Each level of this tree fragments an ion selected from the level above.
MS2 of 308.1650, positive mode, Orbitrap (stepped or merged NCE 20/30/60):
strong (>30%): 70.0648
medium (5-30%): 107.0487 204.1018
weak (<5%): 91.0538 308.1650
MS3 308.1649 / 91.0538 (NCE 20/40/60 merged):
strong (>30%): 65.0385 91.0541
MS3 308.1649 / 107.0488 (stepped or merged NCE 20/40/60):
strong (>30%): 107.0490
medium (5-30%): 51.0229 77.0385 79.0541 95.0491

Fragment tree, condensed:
C20H22NO2+, minus C13H15NO2 gives C7H7+
C20H22NO2+, minus C13H15NO gives C7H7O+
Adduct	[M+H-H2O]+
Formula	C20H23NO3
Smiles	O=C(Cc1ccc(O)cc1)N1CCCC1CC(O)c1ccccc1
